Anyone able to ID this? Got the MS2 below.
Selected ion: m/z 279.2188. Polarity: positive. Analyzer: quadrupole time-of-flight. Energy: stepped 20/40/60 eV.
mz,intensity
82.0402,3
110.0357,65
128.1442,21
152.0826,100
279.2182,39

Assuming [M+H]+, what neutral mass results? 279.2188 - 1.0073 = 278.2115 Da.
Candidates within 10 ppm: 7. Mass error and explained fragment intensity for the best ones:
C12H27FN4O2 -1.0 ppm, 11%
C13H31N2O2P -2.8 ppm, 11%
C15H26N4O +3.1 ppm, 100%
C8H23FN10 +8.6 ppm, 11%
A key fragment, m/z 152.0826, matches C7H10N3O+ derived from C15H26N4O and has no counterpart in C8H23FN10.
C15H26N4O was retained as the molecular formula: +3.1 ppm, RDBE 5, best fragment agreement.
So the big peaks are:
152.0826 C7H10N3O+, loss of C8H17N
128.1442 C8H18N+, loss of C7H9N3O
110.0357 C4H4N3O+, loss of C11H23N
82.0402 C3H4N3+, loss of C12H23NO
Which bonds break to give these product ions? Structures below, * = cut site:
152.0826 *C(=O)Nc1cnn(CCC)c1
128.1442 *N1CCCCC1C(C)C
110.0357 *C(=O)Nc1cnn(*)c1
82.0402 *Nc1cnn(*)c1
Conclusion: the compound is CCCn1cc(NC(=O)N2CCCCC2C(C)C)cn1, formula C15H26N4O.
